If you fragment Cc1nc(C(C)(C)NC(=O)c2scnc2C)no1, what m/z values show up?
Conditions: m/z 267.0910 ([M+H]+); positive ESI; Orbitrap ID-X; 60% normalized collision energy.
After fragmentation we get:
m/z:
43.0177, 43.0289, 44.9792, 56.0492, 58.0649, 70.9947, 73.0103, 84.0440, 98.0056, 100.0212, 126.0005, 143.0270, 183.0585
Relative:
3, 4, 25, 2, 51, 54, 53, 6, 37, 98, 100, 4, 4
annotation:
-, CH3N2+, -, C3H6N+, C3H8N+, -, -, C4H6NO+, C4H4NS+, C4H6NS+, C5H4NOS+, C5H7N2OS+, C8H11N2OS+
